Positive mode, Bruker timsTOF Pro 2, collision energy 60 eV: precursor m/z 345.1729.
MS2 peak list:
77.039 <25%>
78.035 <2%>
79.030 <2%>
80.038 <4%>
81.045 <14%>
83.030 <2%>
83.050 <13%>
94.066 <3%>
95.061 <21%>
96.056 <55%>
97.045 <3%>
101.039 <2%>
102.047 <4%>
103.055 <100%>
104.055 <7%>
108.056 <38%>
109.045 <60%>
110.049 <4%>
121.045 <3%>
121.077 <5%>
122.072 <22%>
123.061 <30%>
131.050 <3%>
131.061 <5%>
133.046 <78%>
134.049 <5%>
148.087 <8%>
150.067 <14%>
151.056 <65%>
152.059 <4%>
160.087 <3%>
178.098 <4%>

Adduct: [M+H]+
Formula: C18H21FN4O2
Smiles: CCc1ccc(F)cc1C(=O)NC1CCOCC1Nc1ccncn1
Name: 2-ethyl-5-fluoro-N-[(3S,4S)-3-[(pyrimidin-4-yl)amino]oxan-4-yl]benzamide
